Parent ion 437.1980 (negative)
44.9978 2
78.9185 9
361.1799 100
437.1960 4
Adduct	[M+HCOO]-
Formula	C22H29FO5
Instrument	Orbitrap ID-X
Collision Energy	NCE 20
